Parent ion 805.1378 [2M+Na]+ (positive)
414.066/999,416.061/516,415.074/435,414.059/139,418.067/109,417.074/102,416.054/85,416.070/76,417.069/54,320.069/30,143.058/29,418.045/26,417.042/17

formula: C18H18ClN3O3S
precursor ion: C36H36Cl2N6NaO6S2+
smiles: CC1Cc2cc(S(=O)(=O)N(CCC#N)Cc3ccccn3)cc(Cl)c2O1
instrument: Bruker timsTOF Pro 2
collision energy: 60 eV
ccs: 273.6
